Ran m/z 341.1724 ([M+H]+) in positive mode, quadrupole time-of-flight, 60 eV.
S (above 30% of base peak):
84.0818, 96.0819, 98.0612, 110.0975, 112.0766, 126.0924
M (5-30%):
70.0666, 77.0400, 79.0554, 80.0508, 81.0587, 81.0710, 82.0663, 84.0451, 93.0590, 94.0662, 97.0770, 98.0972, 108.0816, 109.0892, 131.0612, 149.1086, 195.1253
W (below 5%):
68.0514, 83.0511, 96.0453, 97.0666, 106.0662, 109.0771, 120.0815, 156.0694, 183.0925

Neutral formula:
C17H20N6O2
Deduced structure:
OC1(Cn2ccnn2)CCCN(Cc2nc(-c3ccccc3)no2)C1
Name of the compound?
1-[(3-phenyl-1,2,4-oxadiazol-5-yl)methyl]-3-[(1H-1,2,3-triazol-1-yl)methyl]piperidin-3-ol
